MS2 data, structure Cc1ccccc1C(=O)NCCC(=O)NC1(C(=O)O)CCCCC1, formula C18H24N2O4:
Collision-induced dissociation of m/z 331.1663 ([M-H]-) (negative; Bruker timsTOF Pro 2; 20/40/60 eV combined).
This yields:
medium [5–30 %]	134.062, 140.108, 152.108, 287.178
strong [> 30 %]	142.088, 196.098, 331.167
Ion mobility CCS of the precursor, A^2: 182.8
